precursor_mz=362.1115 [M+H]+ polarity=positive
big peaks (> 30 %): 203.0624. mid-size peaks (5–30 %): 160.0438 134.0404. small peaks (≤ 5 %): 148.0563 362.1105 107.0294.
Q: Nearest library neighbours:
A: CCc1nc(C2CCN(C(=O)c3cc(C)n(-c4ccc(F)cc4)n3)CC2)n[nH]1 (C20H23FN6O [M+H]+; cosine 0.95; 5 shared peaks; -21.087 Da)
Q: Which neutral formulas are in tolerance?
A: C11H14F3N9S (-0.8 ppm), C18H14F3N3O2 (+1.1 ppm), C11H20FNO11 (+6.1 ppm), C13H29ClNO2PS2 (-6.5 ppm), C16H22ClFNO3P (+9.0 ppm); 101 CHNOPSFCl formulas within 10 ppm
Q: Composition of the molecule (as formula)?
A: C18H14F3N3O2
Q: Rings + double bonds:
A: 12
Q: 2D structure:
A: Cc1cc(C(=O)Nc2ccc(OC(F)F)cc2)nn1-c1ccc(F)cc1
Q: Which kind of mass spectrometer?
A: Bruker timsTOF Pro 2
Q: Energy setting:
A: 20/40/60 eV combined
Q: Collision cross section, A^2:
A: 187.8
